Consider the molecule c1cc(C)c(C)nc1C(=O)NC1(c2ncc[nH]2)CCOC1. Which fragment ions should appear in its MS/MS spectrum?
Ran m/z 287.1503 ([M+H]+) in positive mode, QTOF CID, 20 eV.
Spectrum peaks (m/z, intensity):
ion 106.066: 0.02, ion 109.077: 0.04, ion 134.061: 0.08, ion 137.072: 0.27, ion 151.087: 1.00, ion 287.151: 0.51
CCS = 168.1
